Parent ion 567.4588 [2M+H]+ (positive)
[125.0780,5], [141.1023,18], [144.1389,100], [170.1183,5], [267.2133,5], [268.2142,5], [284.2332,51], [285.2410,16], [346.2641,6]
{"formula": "C15H29N3O2", "smiles": "NCC1CCC(NC(=O)N2CCCC(CCO)CC2)C1", "instrument": "Bruker timsTOF Pro 2", "collision_energy": "40 eV", "ccs": "233.6"}
